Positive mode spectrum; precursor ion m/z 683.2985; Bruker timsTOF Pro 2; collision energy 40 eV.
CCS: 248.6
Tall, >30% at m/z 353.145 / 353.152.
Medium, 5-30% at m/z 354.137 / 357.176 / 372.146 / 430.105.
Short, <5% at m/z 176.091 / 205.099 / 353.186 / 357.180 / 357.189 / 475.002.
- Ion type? [2M+Na]+
- What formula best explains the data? C16H21F3N2O2
- Write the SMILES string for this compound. COc1cccc(NC(=O)CN2CCC(C(F)(F)F)C2(C)C)c1
